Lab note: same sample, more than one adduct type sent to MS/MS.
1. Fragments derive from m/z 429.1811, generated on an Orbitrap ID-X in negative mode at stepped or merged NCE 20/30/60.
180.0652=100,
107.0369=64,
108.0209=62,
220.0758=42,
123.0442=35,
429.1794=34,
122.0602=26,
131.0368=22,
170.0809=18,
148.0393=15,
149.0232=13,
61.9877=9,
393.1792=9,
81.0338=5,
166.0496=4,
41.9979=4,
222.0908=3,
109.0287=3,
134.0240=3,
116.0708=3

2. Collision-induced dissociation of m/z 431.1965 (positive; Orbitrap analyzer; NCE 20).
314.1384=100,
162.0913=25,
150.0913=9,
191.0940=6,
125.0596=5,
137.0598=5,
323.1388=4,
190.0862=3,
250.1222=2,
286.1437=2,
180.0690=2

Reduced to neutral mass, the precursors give 430.1884 from 429.1811 as [M-H]-; 430.1892 from 431.1965 as [M+H]+.
1. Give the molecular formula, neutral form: C26H26N2O4
2. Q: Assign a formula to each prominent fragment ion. from the [M+H]+ precursor, 314.1384 C18H20NO4+; 191.0940 C11H13NO2+; 162.0913 C10H12NO+; 150.0913 C9H12NO+; 125.0596 C7H9O2+
3. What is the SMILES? COc1ccc(C(CNC(=O)COc2ccccc2OC)c2c[nH]c3ccccc23)cc1
